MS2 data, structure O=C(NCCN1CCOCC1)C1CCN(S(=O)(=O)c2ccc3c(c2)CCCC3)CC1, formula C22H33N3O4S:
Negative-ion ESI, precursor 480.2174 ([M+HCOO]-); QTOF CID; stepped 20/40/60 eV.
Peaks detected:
{"peakList": [[195.0452, 49], [195.0490, 78, "C10H11O2S-"], [210.0599, 587, "C10H12NO2S-"], [434.2121, 1000, "C22H32N3O4S-"], [480.2163, 696]]}
